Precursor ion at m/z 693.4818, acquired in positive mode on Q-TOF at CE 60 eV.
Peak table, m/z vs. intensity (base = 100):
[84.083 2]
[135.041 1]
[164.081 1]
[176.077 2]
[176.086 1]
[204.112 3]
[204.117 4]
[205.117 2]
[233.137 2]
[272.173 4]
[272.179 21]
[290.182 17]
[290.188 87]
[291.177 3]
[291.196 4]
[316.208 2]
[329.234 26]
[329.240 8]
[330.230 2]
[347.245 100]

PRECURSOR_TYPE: [2M+H]+. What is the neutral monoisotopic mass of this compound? 346.2369. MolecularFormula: C19H30N4O2. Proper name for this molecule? rac-N-{2-[(1R,2R)-2-hydroxycyclohexyl]ethyl}-2-(4-methylpiperazin-1-yl)pyridine-4-carboxamide. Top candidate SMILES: CN1CCN(c2cc(C(=O)NCCC3CCCCC3O)ccn2)CC1.
